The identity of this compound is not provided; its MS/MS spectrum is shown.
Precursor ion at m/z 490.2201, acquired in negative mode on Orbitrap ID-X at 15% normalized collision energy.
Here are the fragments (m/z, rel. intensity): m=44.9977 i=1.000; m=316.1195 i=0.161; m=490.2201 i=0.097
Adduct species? [M+HCOO]-
Can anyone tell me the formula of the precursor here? C25H28N7O4-
Fragment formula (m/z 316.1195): C18H14N5O-
m/z 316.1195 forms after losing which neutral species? C7H14N2O3
Elemental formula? C24H27N7O2
What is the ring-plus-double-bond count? 15
Proposed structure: Cc1ccc(C)c(-c2cc3c4nnc(CCC(=O)N5CCC(C(N)=O)CC5)n4ccn3n2)c1
